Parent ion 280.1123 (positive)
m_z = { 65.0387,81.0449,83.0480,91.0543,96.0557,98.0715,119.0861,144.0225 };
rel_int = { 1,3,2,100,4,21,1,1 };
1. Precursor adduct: [M+H]+
2. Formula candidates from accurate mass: C13H17N3O2S (+3.1 ppm), C9H17N3O7 (-5.8 ppm), C8H15F2N7S (-9.8 ppm); 25 CHNOPSFCl formulas within 10 ppm
3. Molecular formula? C13H17N3O2S
4. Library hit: N-(1-methyl-1H-pyrazol-5-yl)-2-phenylpropane-1-sulfonamide
5. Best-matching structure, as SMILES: CC(CS(=O)(=O)Nc1ccnn1C)c1ccccc1
6. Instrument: Bruker timsTOF Pro 2
7. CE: 40 eV
8. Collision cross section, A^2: 160.6
